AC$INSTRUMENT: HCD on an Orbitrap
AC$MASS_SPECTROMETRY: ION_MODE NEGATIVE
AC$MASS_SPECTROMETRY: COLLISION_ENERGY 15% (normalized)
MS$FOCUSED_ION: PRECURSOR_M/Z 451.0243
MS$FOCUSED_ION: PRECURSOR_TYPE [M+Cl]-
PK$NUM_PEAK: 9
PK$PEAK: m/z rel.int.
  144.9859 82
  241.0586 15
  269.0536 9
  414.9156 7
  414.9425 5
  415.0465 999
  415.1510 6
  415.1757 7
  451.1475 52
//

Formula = C18H13ClF4N2O3
Precursor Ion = C18H13Cl2F4N2O3-
Class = Benzene and substituted derivatives / Trifluoromethylbenzenes
Smiles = CC(O)(COc1ccc(Cl)c(F)c1)C(=O)Nc1ccc(C#N)c(C(F)(F)F)c1
Name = S-23
